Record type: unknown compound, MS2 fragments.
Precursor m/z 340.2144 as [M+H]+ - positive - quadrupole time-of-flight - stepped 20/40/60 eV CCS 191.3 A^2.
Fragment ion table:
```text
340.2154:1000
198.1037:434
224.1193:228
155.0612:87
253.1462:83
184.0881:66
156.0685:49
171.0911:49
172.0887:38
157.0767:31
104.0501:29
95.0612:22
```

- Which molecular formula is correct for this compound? C19H25N5O
- 2D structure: CCCNC(=O)CN1CCN(c2ccnc(-c3ccccc3)n2)CC1
